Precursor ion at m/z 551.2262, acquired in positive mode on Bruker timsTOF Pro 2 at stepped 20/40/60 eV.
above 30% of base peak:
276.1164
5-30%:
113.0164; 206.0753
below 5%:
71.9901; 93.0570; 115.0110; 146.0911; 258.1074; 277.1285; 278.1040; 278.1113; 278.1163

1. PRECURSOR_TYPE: [2M+H]+
2. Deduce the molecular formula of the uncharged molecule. C14H17N3OS
3. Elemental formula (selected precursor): C28H35N6O2S2+
4. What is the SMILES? CC(C)C(=O)Nc1ccc(Sc2nccn2C)cc1
